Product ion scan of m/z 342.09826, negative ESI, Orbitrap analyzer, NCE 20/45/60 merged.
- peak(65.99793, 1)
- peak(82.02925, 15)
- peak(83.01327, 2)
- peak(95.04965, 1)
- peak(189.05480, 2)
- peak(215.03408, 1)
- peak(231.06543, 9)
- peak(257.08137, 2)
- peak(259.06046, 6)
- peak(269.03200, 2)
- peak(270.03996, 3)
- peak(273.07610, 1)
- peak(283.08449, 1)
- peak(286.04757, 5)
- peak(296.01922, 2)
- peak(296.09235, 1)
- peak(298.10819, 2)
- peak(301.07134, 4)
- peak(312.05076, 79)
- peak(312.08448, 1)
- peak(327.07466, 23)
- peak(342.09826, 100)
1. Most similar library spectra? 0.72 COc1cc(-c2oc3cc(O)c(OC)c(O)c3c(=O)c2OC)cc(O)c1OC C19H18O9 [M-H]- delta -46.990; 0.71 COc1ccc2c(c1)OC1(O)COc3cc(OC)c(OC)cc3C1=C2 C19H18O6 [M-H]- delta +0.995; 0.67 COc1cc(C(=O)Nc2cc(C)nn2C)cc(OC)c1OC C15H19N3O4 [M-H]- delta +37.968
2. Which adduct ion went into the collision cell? [M-H]-
3. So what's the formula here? C18H17NO6
4. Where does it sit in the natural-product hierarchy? Polyketides; Aromatic polyketides; Usnic acid and derivatives
5. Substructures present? ketone; phenol; benzene ring
6. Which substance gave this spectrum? Usenamine A
7. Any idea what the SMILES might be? CC(=O)c1c(O)c(C)c(O)c2c1OC1=CC(=O)C(=C(C)N)C(=O)C12C
8. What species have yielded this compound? Dolichousnea longissima
